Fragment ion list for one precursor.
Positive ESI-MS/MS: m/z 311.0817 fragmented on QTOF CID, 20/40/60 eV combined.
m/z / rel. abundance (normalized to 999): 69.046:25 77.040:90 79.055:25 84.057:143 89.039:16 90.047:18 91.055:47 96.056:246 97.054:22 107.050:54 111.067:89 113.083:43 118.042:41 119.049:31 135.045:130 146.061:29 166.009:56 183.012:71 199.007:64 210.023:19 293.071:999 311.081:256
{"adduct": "[M+H]+", "neutral_mass": "310.0736", "fragments": "293.071 C12H13N4O3S+; 96.056 C4H6N3+; 84.057 C3H6N3+", "formula": "C12H14N4O4S", "smiles": "C(=O)(O)c1ccc(C)cc1S(=O)(=O)NCc1nncn1C"}
